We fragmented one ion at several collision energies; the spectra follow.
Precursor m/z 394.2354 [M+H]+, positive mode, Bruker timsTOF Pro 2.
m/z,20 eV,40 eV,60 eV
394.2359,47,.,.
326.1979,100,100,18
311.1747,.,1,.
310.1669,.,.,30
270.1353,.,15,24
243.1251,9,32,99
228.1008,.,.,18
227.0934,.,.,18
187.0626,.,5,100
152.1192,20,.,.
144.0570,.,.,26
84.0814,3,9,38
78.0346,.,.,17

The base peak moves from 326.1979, C18H24N5O+, at the lowest energy to 187.0626, C9H7N4O+, at the highest.
FRAGMENTS	326.1979 C18H24N5O+, 310.1669 C17H20N5O+, 270.1353 C14H16N5O+, 243.1251 C13H15N4O+, 227.0934 C12H11N4O+, 187.0626 C9H7N4O+, 152.1192 C8H14N3+, 144.0570 C8H6N3+
FORMULA	C21H27N7O
SMILES	CC(C)(C)c1cc(NC(=O)N2CCCC2Cn2ccnc2)n(-c2ccccn2)n1
